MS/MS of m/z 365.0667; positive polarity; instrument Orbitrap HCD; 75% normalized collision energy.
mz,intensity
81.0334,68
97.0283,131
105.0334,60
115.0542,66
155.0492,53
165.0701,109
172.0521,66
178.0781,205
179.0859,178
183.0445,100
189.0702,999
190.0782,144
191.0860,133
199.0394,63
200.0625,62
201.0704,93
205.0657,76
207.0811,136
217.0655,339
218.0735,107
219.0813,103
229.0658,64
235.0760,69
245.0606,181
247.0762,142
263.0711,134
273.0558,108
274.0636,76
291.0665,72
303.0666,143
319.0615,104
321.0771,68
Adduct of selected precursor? [M+H]+. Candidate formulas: C20H12O7 (+3.1 ppm), C16H11F3N4OS (-3.1 ppm), C12H23Cl2O6P (-4.1 ppm); 78 CHNOPSFCl formulas within 5 ppm. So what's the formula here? C20H12O7. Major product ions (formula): 319.0615 C19H11O5+, 303.0666 C19H11O4+, 273.0558 C18H9O3+, 183.0445 C12H7O2+, 97.0283 C5H5O2+. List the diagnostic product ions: 105.0334 = benzoyl. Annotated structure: O=C1OC2(c3ccccc31)c1ccc(O)c(O)c1Oc1c2ccc(O)c1O. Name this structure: Gallein.
